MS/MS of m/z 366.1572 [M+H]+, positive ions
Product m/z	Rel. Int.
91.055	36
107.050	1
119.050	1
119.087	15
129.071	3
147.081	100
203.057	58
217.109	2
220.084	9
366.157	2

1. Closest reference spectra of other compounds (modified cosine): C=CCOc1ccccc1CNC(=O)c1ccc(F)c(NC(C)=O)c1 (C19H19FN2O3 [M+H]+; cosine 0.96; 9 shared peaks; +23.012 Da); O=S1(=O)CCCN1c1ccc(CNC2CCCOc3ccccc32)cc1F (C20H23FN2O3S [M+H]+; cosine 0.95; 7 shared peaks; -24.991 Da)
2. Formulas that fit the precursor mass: C15H27NO7S (-2.5 ppm), C19H19N5O3 (+3.1 ppm), C15H24FNO8 (+3.6 ppm), C19H27NO2S2 (+4.4 ppm), C11H26F2N3O6P (-7.7 ppm); 70 CHNOPSFCl formulas within 10 ppm
3. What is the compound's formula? C19H19N5O3
4. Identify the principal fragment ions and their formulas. 203.057 C9H7N4O2+; 147.081 C10H11O+; 91.055 C7H7+
5. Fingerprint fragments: 91.055 = benzyl/tropylium
6. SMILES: C=CCOc1ccccc1CNC(=O)c1cnn(-c2ccc(=O)[nH]n2)c1C
7. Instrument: Bruker timsTOF Pro 2
8. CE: 20 eV
9. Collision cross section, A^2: 193.5
